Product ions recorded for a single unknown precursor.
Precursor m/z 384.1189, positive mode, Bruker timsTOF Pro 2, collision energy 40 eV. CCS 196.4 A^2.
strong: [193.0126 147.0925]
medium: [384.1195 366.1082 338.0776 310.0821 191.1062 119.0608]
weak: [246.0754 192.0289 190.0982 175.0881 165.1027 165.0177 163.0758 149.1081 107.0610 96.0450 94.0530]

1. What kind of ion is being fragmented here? [M+H]+
2. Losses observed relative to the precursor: H2O (water) to 366.1082, C3H6O2 (C3H6O2 (methyl acetate or propionic acid)) to 310.0821
3. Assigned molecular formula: C20H18FN3O2S
4. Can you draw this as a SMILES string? Cc1c(C(=O)NC2CCCN(c3cccnc3)C2=O)sc2ccc(F)cc12
